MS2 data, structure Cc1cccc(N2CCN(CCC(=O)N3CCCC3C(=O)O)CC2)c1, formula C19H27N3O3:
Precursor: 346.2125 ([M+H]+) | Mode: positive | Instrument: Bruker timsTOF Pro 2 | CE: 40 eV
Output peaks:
70.066		22 = C4H8N+
91.055		2 = C7H7+
118.066		10 = C8H8N+
146.097		64 = C10H12N+
174.115		27 = C11H14N2+
189.139		100 = C12H17N2+
